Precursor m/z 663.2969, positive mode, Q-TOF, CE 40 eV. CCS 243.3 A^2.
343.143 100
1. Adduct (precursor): [2M+Na]+
2. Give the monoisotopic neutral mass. 320.1536
3. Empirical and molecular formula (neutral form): C17H21FN2O3
4. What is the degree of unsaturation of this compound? 8
